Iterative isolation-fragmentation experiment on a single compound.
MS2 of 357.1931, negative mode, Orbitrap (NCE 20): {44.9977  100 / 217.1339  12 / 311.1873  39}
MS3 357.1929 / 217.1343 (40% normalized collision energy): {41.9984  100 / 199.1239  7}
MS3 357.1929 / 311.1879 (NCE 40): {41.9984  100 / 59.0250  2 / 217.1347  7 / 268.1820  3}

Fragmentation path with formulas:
C19H25N4O3-, minus C6H8N2O2 gives C13H17N2O-
C19H25N4O3-, minus CH2O2 gives C18H23N4O-
1. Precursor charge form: [M+HCOO]-
2. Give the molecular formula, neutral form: C18H24N4O
3. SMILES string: Cc1[nH]ncc1CNC(=O)NC1CCC(c2ccccc2)CC1
